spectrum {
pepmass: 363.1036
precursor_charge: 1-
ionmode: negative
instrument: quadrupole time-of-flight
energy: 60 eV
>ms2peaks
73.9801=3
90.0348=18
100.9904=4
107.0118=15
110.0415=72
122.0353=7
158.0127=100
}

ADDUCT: [M-H]-
FORMULA: C17H18ClFN4O2
PRECURSOR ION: C17H17ClFN4O2-
FRAGMENTS: 158.0127 C5H5ClN3O-; 122.0353 C5H4N3O-; 110.0415 C6H5FN-; 100.9904 C3H2ClN2-; 90.0348 C6H4N-
RDBE: 10
SMILES: c1(F)cccc(NC(=O)C2CCN(c3cnn(C)c(=O)c3Cl)CC2)c1
